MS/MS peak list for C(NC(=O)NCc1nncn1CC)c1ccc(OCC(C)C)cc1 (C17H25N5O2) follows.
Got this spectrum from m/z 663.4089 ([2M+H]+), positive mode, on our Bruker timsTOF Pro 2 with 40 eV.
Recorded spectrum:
107.0499 24
110.0717 5
127.0986 98
153.0776 39
163.1122 88
182.1029 2
332.2099 100
CCS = 259.8
